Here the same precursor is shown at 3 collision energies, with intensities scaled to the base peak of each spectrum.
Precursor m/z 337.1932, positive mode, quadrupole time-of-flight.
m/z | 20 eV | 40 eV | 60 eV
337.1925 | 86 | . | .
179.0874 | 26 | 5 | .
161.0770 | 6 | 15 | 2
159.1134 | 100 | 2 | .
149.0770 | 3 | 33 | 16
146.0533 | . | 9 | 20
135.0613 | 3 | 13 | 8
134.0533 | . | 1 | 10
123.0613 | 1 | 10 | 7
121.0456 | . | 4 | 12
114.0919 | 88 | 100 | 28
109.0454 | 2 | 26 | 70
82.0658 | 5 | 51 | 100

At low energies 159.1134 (C7H15N2O2+) dominates the spectrum; 82.0658 (C5H8N+) does so at high energies.
Question: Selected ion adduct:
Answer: [M+H]+
Question: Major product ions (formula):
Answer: 179.0874 C11H12FO+; 161.0770 C11H10F+; 159.1134 C7H15N2O2+; 149.0770 C10H10F+; 146.0533 C10H7F+; 135.0613 C9H8F+; 123.0613 C8H8F+; 121.0456 C8H6F+
Question: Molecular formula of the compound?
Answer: C18H25FN2O3
Question: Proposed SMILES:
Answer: COC1CC(C(=O)NC2(c3cccc(F)c3)CCOCC2)N(C)C1
